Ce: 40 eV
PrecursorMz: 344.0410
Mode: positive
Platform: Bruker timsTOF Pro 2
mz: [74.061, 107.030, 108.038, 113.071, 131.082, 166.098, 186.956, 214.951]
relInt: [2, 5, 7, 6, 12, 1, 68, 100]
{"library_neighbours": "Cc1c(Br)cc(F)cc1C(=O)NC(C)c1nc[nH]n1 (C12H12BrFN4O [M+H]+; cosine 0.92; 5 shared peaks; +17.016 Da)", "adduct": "[M+H]+", "formula": "C13H15BrFN3O2", "fragments": "214.951 C8H5BrFO+; 186.956 C7H5BrF+; 108.038 C7H5F+", "smiles": "CNC(=O)NC1CN(C(=O)c2cc(F)cc(Br)c2C)C1"}
